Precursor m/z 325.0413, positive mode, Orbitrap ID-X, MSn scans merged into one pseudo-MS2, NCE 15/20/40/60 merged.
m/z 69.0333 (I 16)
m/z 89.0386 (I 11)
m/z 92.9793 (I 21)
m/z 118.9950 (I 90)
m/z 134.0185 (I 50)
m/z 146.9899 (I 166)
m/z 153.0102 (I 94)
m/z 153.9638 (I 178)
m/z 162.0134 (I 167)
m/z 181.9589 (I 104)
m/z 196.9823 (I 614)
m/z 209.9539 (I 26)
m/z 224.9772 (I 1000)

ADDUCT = [M+H]+
FORMULA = C14H13ClN2O3S
RDBE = 9
SMILES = C1CC1C(=O)NNC(=O)c1sc2cc(OC)ccc2c1Cl
NAME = 3-chloro-N'-(cyclopropylcarbonyl)-6-methoxy-1-benzothiophene-2-carbohydrazide
